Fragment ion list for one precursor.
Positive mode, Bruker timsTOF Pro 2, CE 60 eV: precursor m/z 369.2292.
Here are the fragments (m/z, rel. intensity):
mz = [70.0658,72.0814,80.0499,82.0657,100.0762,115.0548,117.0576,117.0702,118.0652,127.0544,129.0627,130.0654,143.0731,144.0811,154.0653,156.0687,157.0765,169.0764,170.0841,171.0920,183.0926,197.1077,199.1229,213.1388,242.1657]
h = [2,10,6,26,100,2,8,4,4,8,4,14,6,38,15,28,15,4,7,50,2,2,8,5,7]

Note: [M+H]+ assumed; M = 369.2292 - 1.0073 = 368.2219 Da.
A 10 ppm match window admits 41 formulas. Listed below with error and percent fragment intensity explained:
C21H28N4O2 +1.9 ppm, 96%
C14H25FN10O +6.1 ppm, 89%
C17H24N10 +9.2 ppm, 69%
With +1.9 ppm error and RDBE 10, C21H28N4O2 fits the fragments better than the alternatives.
Consistent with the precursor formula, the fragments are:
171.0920 C11H11N2+, loss of C10H18N2O2
156.0687 C10H8N2+, loss of C11H21N2O2
144.0811 C10H10N+, loss of C11H19N3O2
100.0762 C5H10NO+, loss of C16H19N3O
82.0657 C5H8N+, loss of C16H21N3O2
For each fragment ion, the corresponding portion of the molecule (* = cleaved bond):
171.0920 *Cc1cnn(-c2ccccc2)c1C*
100.0762 *C1NCCOC1C
Answer: C21H28N4O2, C1(C)(C)Cc2c(cnn2-c2ccccc2)CN(C(=O)C2NCCOC2C)C1
